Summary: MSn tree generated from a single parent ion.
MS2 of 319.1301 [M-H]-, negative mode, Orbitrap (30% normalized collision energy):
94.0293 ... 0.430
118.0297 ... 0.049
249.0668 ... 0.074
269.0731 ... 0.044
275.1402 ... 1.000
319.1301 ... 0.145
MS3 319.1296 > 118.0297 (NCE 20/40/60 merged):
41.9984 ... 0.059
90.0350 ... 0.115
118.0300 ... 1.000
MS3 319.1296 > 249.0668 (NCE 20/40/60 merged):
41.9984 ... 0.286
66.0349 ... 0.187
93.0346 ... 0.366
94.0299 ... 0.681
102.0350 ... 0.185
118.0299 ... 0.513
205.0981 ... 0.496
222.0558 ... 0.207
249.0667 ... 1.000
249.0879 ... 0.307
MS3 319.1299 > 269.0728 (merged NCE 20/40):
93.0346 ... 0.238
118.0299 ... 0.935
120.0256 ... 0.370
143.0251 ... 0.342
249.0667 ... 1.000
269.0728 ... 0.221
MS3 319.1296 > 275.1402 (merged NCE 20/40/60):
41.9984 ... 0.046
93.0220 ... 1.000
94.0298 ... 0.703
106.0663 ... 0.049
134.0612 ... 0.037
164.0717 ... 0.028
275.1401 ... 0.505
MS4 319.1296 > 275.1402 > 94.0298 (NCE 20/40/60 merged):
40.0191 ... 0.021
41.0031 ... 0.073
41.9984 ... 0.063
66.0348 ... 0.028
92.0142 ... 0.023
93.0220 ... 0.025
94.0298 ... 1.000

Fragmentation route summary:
C16H19N2O5- -(C9H15NO4)-> C7H4NO-
C16H19N2O5- -(CO2)-> C15H19N2O3- -(C10H15NO2)-> C5H4NO-
Q: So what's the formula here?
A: C16H20N2O5
Q: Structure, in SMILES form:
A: O=C(O)C1CCCN(C(=O)c2ccnc(OC3CCOC3)c2)C1
